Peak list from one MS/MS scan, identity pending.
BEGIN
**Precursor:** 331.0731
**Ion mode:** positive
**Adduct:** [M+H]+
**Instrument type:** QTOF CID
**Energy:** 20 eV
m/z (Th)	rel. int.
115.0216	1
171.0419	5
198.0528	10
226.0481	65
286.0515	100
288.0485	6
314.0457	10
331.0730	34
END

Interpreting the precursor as [M+H]+ gives M = 331.0731 - 1.0073, i.e. 330.0658 Da.
Candidates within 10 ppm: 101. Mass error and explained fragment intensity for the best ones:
C13H12F2N2O6 -1.6 ppm, 97%
C10H15N6O3PS -1.7 ppm, 97%
C10H19ClN2O6S +1.8 ppm, 97%
C14H13F3N2O2S +2.5 ppm, 97%
C12H10N8O2S +3.3 ppm, 97%
Tie-break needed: C14H13F3N2O2S = C13H12F2N2O6 on fragment coverage. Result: C14H13F3N2O2S (+2.5 ppm, RDBE 8).
Going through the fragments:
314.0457 C14H11F3NO2S+, loss of ammonia (H3N)
286.0515 C13H11F3NOS+, loss of formamide (or NH3 + CO) (CH3NO)
226.0481 C11H7F3NO+, loss of C3H7NOS
198.0528 C10H7F3N+, loss of C4H7NO2S
Product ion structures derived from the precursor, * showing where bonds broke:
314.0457 *C(=O)C(C)SCc1coc(-c2ccc(C(F)(F)F)cc2)n1
286.0515 *C(C)SCc1coc(-c2ccc(C(F)(F)F)cc2)n1
226.0481 *Cc1coc(-c2ccc(C(F)(F)F)cc2)n1
Everything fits CC(SCc1coc(-c2ccc(C(F)(F)F)cc2)n1)C(N)=O, a C14H13F3N2O2S molecule.
